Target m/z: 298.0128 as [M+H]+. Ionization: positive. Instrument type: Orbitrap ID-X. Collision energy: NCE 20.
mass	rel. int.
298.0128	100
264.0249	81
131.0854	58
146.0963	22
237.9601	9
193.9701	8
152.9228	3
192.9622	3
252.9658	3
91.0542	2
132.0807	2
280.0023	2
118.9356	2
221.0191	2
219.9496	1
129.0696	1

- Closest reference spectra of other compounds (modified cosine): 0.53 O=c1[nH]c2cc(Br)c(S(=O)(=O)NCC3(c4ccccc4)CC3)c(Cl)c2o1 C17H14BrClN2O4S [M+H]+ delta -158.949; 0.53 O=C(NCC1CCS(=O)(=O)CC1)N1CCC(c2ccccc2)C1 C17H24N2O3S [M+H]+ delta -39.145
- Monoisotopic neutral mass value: 297.0049
- Formula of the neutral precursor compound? C13H12ClNOS2
- Characteristic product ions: 91.0542 = benzyl/tropylium
- Notes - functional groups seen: benzene ring; aryl chloride
- Output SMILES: c1cccc2c1CCN(c1ssc(=O)c1Cl)C2C
